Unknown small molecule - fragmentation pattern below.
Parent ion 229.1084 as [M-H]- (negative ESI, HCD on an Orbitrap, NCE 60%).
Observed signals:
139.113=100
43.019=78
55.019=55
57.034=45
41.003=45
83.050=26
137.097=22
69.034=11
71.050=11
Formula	C11H18O5
Class	Hydroxy acids and derivatives / Medium-chain hydroxy acids and derivatives
Groups	carboxylic acid, alcohol
Smiles	C=C(C(=O)O)C(CCCCCCO)C(=O)O
